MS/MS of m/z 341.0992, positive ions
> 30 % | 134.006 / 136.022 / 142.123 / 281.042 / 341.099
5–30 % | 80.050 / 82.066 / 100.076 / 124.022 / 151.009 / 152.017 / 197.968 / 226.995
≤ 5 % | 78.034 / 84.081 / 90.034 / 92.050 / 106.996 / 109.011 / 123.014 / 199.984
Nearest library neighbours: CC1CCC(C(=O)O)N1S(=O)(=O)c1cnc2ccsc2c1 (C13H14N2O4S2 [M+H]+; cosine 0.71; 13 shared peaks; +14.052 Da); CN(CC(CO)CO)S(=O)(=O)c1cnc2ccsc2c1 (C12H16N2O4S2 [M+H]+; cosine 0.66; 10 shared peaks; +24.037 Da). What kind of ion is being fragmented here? [M+H]+. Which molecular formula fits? C15H20N2O3S2. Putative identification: 3-propoxy-1-{thieno[3,2-b]pyridine-6-sulfonyl}piperidine. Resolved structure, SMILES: CCCOC1CCCN(S(=O)(=O)c2cnc3ccsc3c2)C1. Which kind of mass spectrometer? Bruker timsTOF Pro 2. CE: 20/40/60 eV combined. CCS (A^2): 175.0.
